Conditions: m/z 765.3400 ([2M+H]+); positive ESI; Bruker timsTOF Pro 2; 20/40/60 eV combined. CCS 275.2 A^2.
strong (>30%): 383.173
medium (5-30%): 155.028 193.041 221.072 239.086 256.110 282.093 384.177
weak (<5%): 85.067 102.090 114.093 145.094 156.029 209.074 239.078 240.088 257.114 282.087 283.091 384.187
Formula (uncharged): C19H27ClN2O4. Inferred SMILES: COc1ccc(Cl)cc1C1(CNC(=O)NC2CC(OC)C2)CCOCC1. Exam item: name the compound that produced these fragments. 1-{[4-(5-chloro-2-methoxyphenyl)oxan-4-yl]methyl}-3-[(1r,3r)-3-methoxycyclobutyl]urea.
